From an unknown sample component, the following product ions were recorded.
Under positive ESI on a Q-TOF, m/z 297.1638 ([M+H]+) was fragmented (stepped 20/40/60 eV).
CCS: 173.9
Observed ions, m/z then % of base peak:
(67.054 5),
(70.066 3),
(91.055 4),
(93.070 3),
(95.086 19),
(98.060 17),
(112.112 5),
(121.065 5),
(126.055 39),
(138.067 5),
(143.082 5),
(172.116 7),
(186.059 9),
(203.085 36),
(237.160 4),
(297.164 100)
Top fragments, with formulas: 203.085 C8H15N2O2S+; 186.059 C8H12NO2S+; 172.116 C9H18NS+; 126.055 C6H8NO2+; 121.065 C8H9O+; 112.112 C7H14N+; 98.060 C5H8NO+; 95.086 C7H11+
Composition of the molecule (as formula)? C15H24N2O2S
Q: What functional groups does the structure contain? amide, lactam, thioether
Annotation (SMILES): O=C1CC(C(=O)N2CCSC3(CCCCC3)C2)CCN1
